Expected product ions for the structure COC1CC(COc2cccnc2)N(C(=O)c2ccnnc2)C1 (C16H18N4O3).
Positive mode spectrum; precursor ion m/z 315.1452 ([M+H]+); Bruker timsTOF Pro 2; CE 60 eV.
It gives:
30-100% | 107.0242; 120.0562; 79.0293
5-30% | 65.0397; 220.1077; 148.0514; 97.0658; 77.0396; 80.0497; 82.0654; 67.0543; 111.0541
0-5% | 188.0819; 106.0400; 132.0818; 98.0624
Collision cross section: 179.8
